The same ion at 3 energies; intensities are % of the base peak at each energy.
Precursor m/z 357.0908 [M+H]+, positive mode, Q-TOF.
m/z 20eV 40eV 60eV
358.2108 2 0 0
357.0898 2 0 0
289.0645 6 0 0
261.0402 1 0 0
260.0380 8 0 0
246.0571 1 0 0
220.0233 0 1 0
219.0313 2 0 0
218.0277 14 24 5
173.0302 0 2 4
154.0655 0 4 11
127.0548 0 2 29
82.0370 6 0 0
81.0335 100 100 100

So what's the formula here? C18H16N2O4S
Resolved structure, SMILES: c1ccoc1CNC(=O)CCN1c2cccc3cccc(c23)S1(=O)=O
